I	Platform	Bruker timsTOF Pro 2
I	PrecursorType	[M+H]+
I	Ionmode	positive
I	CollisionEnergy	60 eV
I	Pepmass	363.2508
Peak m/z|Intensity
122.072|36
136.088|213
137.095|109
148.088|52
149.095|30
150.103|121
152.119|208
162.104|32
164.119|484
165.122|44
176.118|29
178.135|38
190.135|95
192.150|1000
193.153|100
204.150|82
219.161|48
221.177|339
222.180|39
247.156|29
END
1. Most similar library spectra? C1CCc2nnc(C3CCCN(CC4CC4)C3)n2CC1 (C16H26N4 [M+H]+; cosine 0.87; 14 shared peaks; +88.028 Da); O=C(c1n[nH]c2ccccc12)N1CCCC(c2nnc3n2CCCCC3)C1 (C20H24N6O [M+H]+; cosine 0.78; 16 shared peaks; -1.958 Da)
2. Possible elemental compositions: C20H33F3O2 (+0.7 ppm), C18H30N6O2 (+1.4 ppm), C20H36F2OS (-5.4 ppm), C18H32F6 (+7.5 ppm), C15H34N6O2S (-7.9 ppm); 24 CHNOPSFCl formulas within 10 ppm
3. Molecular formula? C18H30N6O2
4. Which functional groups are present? amide, urea, piperidine
5. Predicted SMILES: CCCC(NC(N)=O)C(=O)N1CCCC(c2nnc3n2CCCCC3)C1
